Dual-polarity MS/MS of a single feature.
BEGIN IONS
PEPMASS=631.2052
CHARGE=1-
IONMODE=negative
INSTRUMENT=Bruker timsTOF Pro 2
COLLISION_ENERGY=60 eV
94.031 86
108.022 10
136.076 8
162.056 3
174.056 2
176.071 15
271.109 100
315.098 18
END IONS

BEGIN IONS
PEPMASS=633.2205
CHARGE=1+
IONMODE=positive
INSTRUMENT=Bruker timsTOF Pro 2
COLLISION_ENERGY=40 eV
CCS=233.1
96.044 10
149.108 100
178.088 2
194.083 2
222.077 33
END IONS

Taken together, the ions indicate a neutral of 316.1062 from 631.2052 as [2M-H]-; 316.1066 from 633.2205 as [2M+H]+.
- Based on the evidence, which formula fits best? C16H16N2O5
- Give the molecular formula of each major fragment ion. from the [2M+H]+ precursor, 222.077 C11H12NO4+; 96.044 C5H6NO+
- Structure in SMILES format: O=C(O)C1CCCN1C(=O)c1ccc(Cn2ccccc2=O)o1
- So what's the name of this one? 1-{5-[(2-oxo-1,2-dihydropyridin-1-yl)methyl]furan-2-carbonyl}pyrrolidine-2-carboxylic acid
